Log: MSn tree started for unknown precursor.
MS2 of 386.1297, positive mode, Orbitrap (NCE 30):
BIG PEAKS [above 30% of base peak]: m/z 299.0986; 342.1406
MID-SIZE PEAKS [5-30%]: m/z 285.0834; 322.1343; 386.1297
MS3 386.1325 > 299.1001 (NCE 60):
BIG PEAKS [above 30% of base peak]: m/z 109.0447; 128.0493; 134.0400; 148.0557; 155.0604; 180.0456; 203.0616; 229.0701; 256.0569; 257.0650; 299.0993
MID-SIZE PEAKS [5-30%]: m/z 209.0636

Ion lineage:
C20H18F2N3O3+ -(C3H5NO2)-> C17H13F2N2O+
Which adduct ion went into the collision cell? [M+H]+
Formula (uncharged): C20H17F2N3O3
What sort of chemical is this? Quinolines and derivatives / Phenylquinolines
Annotated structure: O=C(O)c1cn(-c2ccc(F)cc2)c2cc(N3CCNCC3)c(F)cc2c1=O
Compound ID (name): Sarafloxacin
